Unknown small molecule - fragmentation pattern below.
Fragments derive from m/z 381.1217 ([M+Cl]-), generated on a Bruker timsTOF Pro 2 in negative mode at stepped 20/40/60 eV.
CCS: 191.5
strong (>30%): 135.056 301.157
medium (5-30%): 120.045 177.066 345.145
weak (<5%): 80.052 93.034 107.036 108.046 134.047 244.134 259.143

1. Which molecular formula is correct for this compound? C18H22N2O5
2. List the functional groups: carboxylic acid; amide; lactam; benzene ring
3. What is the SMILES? CN1C(=O)COc2ccc(NC(=O)C3(C(=O)O)C(C)(C)C3(C)C)cc21
